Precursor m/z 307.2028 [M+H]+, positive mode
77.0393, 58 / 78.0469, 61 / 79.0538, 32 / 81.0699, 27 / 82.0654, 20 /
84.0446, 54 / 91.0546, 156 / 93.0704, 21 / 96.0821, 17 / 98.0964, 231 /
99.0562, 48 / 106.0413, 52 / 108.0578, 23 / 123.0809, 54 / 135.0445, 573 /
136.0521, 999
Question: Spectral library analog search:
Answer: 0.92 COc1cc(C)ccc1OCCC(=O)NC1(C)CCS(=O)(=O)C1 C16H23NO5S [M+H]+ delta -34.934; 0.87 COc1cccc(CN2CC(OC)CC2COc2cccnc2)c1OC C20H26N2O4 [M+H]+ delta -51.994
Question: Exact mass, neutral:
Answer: 306.1943
Question: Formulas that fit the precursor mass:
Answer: C17H26N2O3 (+3.9 ppm), C12H27ClN6O (+6.7 ppm), C12H24F2N6O (-8.0 ppm), C10H23FN8O2 (+8.9 ppm), C22H26O (-9.3 ppm); 15 CHNOPSFCl formulas within 10 ppm
Question: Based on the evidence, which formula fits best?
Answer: C17H26N2O3
Question: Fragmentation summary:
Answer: 136.0521 C8H8O2+, 135.0445 C8H7O2+, 123.0809 C8H11O+, 98.0964 C6H12N+, 91.0546 C7H7+, 84.0446 C4H6NO+, 78.0469 C6H6+, 77.0393 C6H5+
Question: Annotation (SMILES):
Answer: COc1cc(C)ccc1OCCC(=O)N1CCC(N)CC1C
Question: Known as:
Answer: 1-(4-amino-2-methylpiperidin-1-yl)-3-(2-methoxy-4-methylphenoxy)propan-1-one
Question: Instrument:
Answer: Bruker timsTOF Pro 2
Question: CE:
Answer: 60 eV
Question: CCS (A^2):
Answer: 176.8
